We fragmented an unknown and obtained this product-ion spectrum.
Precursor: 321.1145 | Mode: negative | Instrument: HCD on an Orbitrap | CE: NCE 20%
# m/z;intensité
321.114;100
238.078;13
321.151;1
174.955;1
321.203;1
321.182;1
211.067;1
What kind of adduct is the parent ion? [M-H]-
Exact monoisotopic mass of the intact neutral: 322.1230
Formula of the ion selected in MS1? C18H14FN4O-
Q: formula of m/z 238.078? C14H9FN3-
MolecularFormula: C18H15FN4O
Index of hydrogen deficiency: 13
Which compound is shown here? N-cyclopropyl-4-[(4-fluorophenyl)amino]quinazoline-2-carboxamide
Proposed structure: O=C(NC1CC1)c1nc(Nc2ccc(F)cc2)c2ccccc2n1
